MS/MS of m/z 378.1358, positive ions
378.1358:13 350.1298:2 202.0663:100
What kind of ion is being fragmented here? [M+H]+
Formulas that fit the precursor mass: C20H16FN5O2 (-0.7 ppm), C14H24ClN5O3S (-0.8 ppm), C13H21F2N7S2 (+4.6 ppm); 51 CHNOPSFCl formulas within 5 ppm
Neutral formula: C20H16FN5O2
Major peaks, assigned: 202.0663 C12H9FNO+
SMILES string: O=C(Cn1nnc2ccccc21)NCc1ccc(Oc2cccnc2)c(F)c1
Which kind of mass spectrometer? Orbitrap ID-X
Which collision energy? NCE 20
